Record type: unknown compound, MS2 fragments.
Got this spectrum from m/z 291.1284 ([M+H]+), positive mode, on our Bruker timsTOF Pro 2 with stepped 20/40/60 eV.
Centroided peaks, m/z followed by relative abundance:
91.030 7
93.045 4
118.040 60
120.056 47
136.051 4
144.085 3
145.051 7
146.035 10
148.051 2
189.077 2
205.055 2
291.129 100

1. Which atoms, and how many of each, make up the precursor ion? C14H19N4OS+
2. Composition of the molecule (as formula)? C14H18N4OS
3. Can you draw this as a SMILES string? CC(C)C1CN(C(=O)c2nccn3ccnc23)CCS1
4. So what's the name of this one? 4-{imidazo[1,2-a]pyrazine-8-carbonyl}-2-(propan-2-yl)thiomorpholine
